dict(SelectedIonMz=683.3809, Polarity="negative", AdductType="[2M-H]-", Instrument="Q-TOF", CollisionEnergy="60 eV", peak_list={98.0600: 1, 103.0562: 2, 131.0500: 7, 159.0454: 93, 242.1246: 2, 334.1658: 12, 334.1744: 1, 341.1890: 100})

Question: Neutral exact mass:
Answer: 342.1943
Question: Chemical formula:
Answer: C20H26N2O3
Question: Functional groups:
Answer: amide, lactam, phenol, benzene ring, piperidine
Question: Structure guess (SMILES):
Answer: O=C(C1CCc2cccc(O)c21)N1CCC(N2CCCCC2=O)CC1
